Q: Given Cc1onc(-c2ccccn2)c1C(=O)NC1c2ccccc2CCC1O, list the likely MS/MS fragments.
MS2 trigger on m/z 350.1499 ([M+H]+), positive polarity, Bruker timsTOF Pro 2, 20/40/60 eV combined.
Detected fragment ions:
78.0344	19
117.0704	15
128.0625	24
129.0702	65
145.0400	37
147.0814	19
186.0667	10
187.0509	100
204.0773	68
205.0737	10
332.1397	27
350.1505	21
